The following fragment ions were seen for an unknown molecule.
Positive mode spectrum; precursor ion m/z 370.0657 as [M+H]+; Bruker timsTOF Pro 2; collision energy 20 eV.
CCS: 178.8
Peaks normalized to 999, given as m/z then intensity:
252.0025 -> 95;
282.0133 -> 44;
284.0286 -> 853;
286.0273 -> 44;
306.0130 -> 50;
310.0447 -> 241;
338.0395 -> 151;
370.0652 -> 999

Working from [M+H]+: M = 370.0657 - 1.0073 = 369.0584 Da.
Elemental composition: C16H20BrNO4, +2.3 ppm, RDBE 7.
Working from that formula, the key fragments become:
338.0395 C15H17BrNO3+, loss of methanol (CH4O)
310.0447 C14H17BrNO2+, loss of C2H4O2
306.0130 C14H13BrNO2+, loss of C2H8O2
284.0286 C12H15BrNO2+, loss of C4H6O2
252.0025 C11H11BrNO+, loss of C5H10O3
Formula C16H20BrNO4 - structure COC(=O)C1CN(C(=O)C(C)OC)CC1c1ccc(Br)cc1.
